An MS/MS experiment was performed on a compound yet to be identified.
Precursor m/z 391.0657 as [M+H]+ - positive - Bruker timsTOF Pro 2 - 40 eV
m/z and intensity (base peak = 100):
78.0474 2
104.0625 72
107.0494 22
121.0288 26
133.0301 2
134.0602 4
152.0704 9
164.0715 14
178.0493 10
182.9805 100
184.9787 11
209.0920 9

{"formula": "C18H19BrN2O3", "smiles": "c1cc(OCC(=O)NC(C)c2ccc(Br)cc2)ccc1C(=O)NC"}
